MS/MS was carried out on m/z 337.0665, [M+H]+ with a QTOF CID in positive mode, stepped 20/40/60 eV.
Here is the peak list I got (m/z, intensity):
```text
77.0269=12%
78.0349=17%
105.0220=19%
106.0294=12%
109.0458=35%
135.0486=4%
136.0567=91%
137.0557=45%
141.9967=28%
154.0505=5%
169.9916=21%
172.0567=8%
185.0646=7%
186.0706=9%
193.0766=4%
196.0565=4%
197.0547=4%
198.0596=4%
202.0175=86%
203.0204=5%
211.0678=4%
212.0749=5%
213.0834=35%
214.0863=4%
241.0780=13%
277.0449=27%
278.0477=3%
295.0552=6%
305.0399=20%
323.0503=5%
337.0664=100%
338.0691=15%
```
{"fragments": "305.0399 C14H10FN2O3S+, 277.0449 C13H10FN2O2S+, 202.0175 C7H8NO4S+, 136.0567 C8H7FN+, 109.0458 C7H6F+", "neutral_losses": "CH4O (methanol) to 305.0399", "formula": "C15H13FN2O4S", "rdbe": "10", "smiles": "COC(=O)c1ccc(S(=O)(=O)N2CCc3c(F)cccc32)cn1"}
